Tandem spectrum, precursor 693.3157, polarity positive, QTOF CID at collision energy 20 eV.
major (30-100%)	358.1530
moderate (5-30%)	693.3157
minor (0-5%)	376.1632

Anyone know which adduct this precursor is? [2M+Na]+
Exact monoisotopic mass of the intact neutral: 335.1634
Give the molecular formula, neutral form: C20H21N3O2
Top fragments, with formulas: 358.1530 C20H21N3NaO2+
